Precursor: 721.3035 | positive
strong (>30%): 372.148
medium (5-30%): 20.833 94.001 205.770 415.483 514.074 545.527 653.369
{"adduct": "[2M+Na]+", "neutral_mass": "349.1557", "formula": "C18H24ClN3O2", "name": "N-[2-(4-acetylpiperazin-1-yl)ethyl]-2-(3-chlorophenyl)cyclopropane-1-carboxamide", "smiles": "CC(=O)N1CCN(CCNC(=O)C2CC2c2cccc(Cl)c2)CC1", "instrument": "Bruker timsTOF Pro 2", "collision_energy": "60 eV", "ccs": "260.5"}
